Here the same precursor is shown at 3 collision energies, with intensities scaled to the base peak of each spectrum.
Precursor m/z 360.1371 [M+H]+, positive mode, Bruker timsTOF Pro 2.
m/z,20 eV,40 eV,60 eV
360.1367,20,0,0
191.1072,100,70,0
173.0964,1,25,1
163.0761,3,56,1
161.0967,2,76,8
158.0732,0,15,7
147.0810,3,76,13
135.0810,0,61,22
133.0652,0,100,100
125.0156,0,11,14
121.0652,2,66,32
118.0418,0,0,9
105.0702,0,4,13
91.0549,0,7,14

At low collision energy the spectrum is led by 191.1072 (C12H15O2+); at high energy, 133.0652 (C9H9O+) takes over.
Which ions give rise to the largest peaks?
191.1072 C12H15O2+, 173.0964 C12H13O+, 163.0761 C10H11O2+, 161.0967 C11H13O+, 147.0810 C10H11O+, 135.0810 C9H11O+, 133.0652 C9H9O+, 125.0156 C7H6Cl+
What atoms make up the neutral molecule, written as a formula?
C20H22ClNO3
Identify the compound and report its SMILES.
COc1ccc(C2(C(=O)NCc3ccccc3Cl)CCOCC2)cc1
Library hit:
N-[(2-chlorophenyl)methyl]-4-(4-methoxyphenyl)oxane-4-carboxamide
